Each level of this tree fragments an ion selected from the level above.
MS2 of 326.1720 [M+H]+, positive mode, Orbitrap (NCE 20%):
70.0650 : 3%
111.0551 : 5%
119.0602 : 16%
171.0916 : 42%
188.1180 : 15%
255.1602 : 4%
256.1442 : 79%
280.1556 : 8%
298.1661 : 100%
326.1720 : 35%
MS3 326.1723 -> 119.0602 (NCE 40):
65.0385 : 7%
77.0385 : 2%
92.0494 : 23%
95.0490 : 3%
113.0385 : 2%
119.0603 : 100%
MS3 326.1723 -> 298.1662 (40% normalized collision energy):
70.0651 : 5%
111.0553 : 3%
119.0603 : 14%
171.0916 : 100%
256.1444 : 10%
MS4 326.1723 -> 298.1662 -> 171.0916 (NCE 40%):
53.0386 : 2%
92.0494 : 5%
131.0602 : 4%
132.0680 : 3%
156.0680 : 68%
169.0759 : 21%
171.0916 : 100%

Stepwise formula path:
C16H20N7O+ -(C9H13N5O)-> C7H7N2+
C16H20N7O+ -(N2)-> C16H20N5O+ -(C5H9N3O)-> C11H11N2+
1. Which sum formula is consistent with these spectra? C16H19N7O
2. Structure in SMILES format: O=C(CCCn1cnnn1)N1CCCC1c1nc2ccccc2[nH]1
